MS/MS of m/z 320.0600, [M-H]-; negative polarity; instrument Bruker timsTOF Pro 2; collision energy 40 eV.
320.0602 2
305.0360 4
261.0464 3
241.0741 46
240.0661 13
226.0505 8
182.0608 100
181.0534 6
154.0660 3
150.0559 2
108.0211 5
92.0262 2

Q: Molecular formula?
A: C15H15NO5S
Q: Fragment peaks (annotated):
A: 305.0360 C14H11NO5S-, 261.0464 C13H11NO3S-
Q: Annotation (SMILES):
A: S(=O)(=O)(Nc1ccc(C(=O)OC)cc1)c1ccc(OC)cc1
Q: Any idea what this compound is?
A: methyl 4-{[(4-methoxyphenyl)sulfonyl]amino}benzoate
